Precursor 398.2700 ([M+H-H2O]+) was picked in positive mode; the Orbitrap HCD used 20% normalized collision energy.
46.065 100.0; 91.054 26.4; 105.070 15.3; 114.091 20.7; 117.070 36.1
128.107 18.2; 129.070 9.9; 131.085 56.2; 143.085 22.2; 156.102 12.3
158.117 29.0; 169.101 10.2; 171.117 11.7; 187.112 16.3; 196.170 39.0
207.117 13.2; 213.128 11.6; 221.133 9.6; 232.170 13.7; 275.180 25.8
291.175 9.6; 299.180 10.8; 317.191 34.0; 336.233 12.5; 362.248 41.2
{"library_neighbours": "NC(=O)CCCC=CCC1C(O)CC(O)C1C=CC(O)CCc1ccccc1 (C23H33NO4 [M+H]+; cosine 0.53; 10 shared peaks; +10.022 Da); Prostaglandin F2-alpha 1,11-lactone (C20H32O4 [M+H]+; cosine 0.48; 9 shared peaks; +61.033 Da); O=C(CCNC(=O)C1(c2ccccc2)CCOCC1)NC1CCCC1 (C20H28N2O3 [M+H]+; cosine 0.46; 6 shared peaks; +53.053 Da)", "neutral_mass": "415.2723", "candidate_formulas": "C17H39ClFN5O3 (+1.8 ppm), C23H42FNS2 (-2.4 ppm), C25H37NO4 (+2.5 ppm), C15H36ClF2N9 (-4.2 ppm), C20H38ClN5O2 (+4.5 ppm); 17 CHNOPSFCl formulas within 5 ppm", "formula": "C25H37NO4", "diagnostic_ions": "91.054 = benzyl/tropylium", "class": "Lipids and lipid-like molecules > Fatty Acyls > Eicosanoids", "groups": "amide; alcohol; benzene ring", "name": "Bimatoprost", "smiles": "CCNC(=O)CCCC=CCC1C(O)CC(O)C1C=CC(O)CCc1ccccc1"}
